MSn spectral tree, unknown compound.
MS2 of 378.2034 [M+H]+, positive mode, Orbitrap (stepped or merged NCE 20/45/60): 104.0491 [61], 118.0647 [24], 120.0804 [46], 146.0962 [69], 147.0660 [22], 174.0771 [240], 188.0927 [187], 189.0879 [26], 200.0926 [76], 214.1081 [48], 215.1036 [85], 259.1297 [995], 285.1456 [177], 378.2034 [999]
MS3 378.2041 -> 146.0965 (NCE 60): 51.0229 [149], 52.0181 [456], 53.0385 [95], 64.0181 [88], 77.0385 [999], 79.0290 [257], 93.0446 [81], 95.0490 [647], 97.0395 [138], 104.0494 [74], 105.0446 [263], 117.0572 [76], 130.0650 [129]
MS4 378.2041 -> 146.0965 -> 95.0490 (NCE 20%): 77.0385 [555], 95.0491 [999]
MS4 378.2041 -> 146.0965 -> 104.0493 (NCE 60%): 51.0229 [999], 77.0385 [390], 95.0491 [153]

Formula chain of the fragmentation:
C20H24N7O+ -(C10H12N6O)-> C10H12N+ -(C3H6)-> C7H6N+
Molecular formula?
C20H23N7O
Predicted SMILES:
c1(N2CCN(c3nc(N4CCOCC4)c4nccnc4n3)CC2)ccccc1
